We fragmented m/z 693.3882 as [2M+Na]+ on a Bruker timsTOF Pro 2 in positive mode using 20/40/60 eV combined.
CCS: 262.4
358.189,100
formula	C21H25N3O
